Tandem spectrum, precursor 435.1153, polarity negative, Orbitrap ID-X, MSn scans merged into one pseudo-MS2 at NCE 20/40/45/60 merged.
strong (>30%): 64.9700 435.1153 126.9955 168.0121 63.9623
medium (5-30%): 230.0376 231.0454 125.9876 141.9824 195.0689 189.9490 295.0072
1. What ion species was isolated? [M-H]-
2. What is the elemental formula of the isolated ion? C21H24ClN2O4S-
3. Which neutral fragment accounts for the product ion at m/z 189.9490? C15H21N2O
4. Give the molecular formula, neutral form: C21H25ClN2O4S
5. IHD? 10
6. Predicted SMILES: O=C(COc1ccc(S(=O)(=O)NCc2ccccc2)cc1Cl)N1CCCCCC1
